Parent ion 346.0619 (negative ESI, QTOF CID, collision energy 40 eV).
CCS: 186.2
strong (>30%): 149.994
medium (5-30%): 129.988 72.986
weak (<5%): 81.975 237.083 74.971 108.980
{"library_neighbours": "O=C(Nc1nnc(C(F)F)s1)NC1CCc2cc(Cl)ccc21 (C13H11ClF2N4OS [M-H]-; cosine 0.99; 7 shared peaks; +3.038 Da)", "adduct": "[M-H]-", "neutral_mass": "347.0686", "candidate_formulas": "C9H16F2N3O7P (-0.6 ppm), C12H21ClF2NO2PS (+1.3 ppm), C12H15F2N5OS2 (+1.6 ppm), C11H14ClF4N3O3 (+9.2 ppm); 100 CHNOPSFCl formulas within 10 ppm", "formula": "C12H15F2N5OS2", "fragments": "149.994 C3H2F2N3S-, 129.988 C3HFN3S-, 81.975 C3NS-", "groups": "urea; thiazole", "smiles": "C(F)(F)c1nnc(NC(=O)NCc2nc(C(C)(C)C)cs2)s1"}
